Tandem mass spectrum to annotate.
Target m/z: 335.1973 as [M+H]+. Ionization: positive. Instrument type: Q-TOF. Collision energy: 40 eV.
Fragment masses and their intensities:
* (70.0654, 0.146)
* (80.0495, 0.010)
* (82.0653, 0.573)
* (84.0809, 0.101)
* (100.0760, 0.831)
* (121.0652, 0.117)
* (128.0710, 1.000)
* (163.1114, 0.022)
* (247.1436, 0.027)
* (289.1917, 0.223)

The [M+H]+ assignment implies a neutral mass of 335.1973 - 1.0073 = 334.1900 Da.
The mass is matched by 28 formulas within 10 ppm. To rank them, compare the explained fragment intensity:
C18H26N2O4 +2.3 ppm, 98%
C13H24F2N6O2 -8.5 ppm, 98%
C12H27N6O3P +5.4 ppm, 93%
C11H23FN8O3 +6.9 ppm, 92%
Result: C18H26N2O4 (+2.3 ppm, RDBE 7). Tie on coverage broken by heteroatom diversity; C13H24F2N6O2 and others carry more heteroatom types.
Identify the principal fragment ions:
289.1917 C17H25N2O2+, loss of formic acid (or H2O + CO) (CH2O2)
128.0710 C6H10NO2+, loss of C12H17NO2
121.0652 C8H9O+, loss of C10H18N2O3
100.0760 C5H10NO+, loss of C13H17NO3
84.0809 C5H10N+, loss of C13H17NO4
82.0653 C5H8N+, loss of C13H19NO4
70.0654 C4H8N+, loss of C14H19NO4; pyrrolinium (proline/pyrrolidine immonium)
Parts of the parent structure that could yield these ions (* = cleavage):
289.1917 *C1CCCN1CC(=O)NCCc1ccc(OC(C)C)cc1
128.0710 *CN1CCCC1C(=O)O
100.0760 *C(=O)C1CCCN1*
84.0809 *CN1CCCC1*
The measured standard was 1-[({2-[4-(propan-2-yloxy)phenyl]ethyl}carbamoyl)methyl]pyrrolidine-2-carboxylic acid (C18H26N2O4), SMILES CC(C)Oc1ccc(CCNC(=O)CN2CCCC2C(=O)O)cc1.
